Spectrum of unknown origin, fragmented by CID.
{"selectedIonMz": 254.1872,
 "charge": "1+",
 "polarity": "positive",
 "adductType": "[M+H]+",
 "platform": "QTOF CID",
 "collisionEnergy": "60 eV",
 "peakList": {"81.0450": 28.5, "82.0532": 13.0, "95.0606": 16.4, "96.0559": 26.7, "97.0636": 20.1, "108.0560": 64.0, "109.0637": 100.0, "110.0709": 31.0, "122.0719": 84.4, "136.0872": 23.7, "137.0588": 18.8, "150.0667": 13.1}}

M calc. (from [M+H]+): 254.1872 - 1.0073 = 253.1799 Da
How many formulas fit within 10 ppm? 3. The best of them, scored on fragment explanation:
C10H24FN3O3 -1.0 ppm, 19%
C13H23N3O2 +3.5 ppm, 97%
C8H24ClN7 +6.9 ppm, 7%
Final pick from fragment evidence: C13H23N3O2, at +3.5 ppm, RDBE 4.
Proposed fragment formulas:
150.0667 C7H8N3O+, loss of C6H16O
136.0872 C7H10N3+, loss of C6H14O2
122.0719 C6H8N3+, loss of C7H16O2
108.0560 C5H6N3+, loss of C8H18O2
96.0559 C4H6N3+, loss of C9H18O2
82.0532 C4H6N2+, loss of C9H18NO2
81.0450 C4H5N2+, loss of C9H19NO2
Explained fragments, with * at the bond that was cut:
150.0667 *C(=O)Nc1cc(CC(*)C)n[nH]1
122.0719 *Nc1cc(CC(*)C)n[nH]1
96.0559 *Cc1cc(N*)[nH]n1
82.0532 *Cc1cc(*)[nH]n1
The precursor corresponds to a C13H23N3O2 species with structure COCC(=O)Nc1cc(CC(C)C(C)(C)C)n[nH]1.
